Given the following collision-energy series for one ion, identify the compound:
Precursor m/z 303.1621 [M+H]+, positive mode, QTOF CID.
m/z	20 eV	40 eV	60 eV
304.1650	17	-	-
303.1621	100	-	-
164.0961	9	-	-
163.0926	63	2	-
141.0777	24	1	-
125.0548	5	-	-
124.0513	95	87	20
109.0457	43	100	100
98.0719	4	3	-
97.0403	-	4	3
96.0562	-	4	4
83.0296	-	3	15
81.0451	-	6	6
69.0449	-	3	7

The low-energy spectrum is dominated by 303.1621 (C16H20FN4O+), the high-energy spectrum by 109.0457 (C7H6F+).
Interpreted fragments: 163.0926 C11H12F+, 141.0777 C5H9N4O+, 124.0513 C5H6N3O+, 109.0457 C7H6F+
Formula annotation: C16H19FN4O
Which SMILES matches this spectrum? Cn1cc(NC(=O)NC(c2ccc(F)cc2)C2CCC2)cn1
